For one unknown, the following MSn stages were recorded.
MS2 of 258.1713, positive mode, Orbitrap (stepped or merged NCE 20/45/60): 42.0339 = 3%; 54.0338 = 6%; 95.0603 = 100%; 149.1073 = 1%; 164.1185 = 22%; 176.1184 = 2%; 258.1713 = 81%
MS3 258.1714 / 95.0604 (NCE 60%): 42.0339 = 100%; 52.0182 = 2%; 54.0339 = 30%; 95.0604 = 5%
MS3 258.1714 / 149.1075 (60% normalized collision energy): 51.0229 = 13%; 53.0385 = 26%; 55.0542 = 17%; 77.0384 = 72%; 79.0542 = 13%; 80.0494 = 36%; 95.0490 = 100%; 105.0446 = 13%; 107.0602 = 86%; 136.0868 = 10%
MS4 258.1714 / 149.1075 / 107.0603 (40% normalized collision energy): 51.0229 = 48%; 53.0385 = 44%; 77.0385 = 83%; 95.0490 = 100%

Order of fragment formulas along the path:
C14H20N5+, minus C9H13N3 gives C5H7N2+
C14H20N5+, minus C5H7N3 gives C9H13N2+, minus C3H6 gives C6H7N2+
- Precursor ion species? [M+H]+
- Which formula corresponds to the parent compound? C14H19N5
- Give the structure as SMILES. Cc1nc2c(c(NCc3cnn(C)c3)n1)CCCC2
